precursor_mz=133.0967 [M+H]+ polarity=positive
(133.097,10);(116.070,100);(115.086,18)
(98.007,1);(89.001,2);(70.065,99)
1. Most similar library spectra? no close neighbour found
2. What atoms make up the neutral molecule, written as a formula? C5H12N2O2
3. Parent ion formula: C5H13N2O2+
4. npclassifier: Amino acids and Peptides / Small peptides / Aminoacids
5. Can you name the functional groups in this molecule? carboxylic acid; primary amine
6. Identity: L-ornithine
7. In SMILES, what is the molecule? C(N)CCC(N)C(=O)O
8. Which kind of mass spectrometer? Orbitrap ID-X
9. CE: NCE 15
